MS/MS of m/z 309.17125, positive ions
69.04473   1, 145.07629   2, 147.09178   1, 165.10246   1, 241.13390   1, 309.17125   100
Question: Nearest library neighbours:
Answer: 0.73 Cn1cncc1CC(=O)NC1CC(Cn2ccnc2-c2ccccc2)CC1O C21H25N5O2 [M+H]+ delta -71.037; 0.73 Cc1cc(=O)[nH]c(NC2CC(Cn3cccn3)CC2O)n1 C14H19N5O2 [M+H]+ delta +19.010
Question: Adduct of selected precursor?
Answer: [M+H]+
Question: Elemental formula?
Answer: C18H20N4O
Question: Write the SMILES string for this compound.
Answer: OC1CC(Cn2cccn2)CC1Nc1ccnc2ccccc12
Question: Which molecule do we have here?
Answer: rac-(1R,2R)-4-[(1H-pyrazol-1-yl)methyl]-2-[(quinolin-4-yl)amino]cyclopentan-1-ol
Question: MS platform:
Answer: Orbitrap ID-X
Question: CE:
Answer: 20% (normalized)
